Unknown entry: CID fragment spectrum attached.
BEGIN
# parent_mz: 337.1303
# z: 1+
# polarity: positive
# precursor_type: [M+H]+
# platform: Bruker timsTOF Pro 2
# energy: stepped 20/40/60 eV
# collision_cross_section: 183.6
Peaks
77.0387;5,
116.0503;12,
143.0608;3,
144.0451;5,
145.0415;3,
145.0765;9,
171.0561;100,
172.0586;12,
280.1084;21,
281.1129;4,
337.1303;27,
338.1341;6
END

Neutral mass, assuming [M+H]+: 337.1303 - 1.0073 = 336.1230 Da.
At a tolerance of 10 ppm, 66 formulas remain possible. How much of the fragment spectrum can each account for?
C11H16N10OS +0.3 ppm, 94%
C15H17FN4O4 -1.1 ppm, 94%
C18H16N4O3 +2.3 ppm, 94%
C13H17ClN8O +4.9 ppm, 94%
Coverage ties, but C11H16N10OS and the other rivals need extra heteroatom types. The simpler C18H16N4O3 is right (+2.3 ppm; RDBE 13).
Top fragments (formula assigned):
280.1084 C16H14N3O2+, loss of C2H3NO
171.0561 C10H7N2O+, loss of C8H10N2O2
145.0765 C9H9N2+, loss of C9H8N2O3
116.0503 C8H6N+, loss of C10H11N3O3
77.0387 C6H5+, loss of C12H12N4O3; phenyl
Annotation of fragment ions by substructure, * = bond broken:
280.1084 *Oc1cccc(NC(=O)c2cnn(-c3ccccc3)c2)c1
171.0561 *C(=O)c1cnn(-c2ccccc2)c1
145.0765 *c1cnn(-c2ccccc2)c1
77.0387 *c1ccccc1
Output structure NC(=O)COc1cccc(NC(=O)c2cnn(-c3ccccc3)c2)c1, formula C18H16N4O3.
